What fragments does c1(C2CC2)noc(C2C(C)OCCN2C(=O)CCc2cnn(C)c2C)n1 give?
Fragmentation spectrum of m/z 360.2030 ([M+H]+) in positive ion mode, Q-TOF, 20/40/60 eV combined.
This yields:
(97.0765, 7), (100.0762, 19), (109.0764, 100), (151.0869, 44), (210.1236, 3), (250.1559, 5), (360.2034, 64)
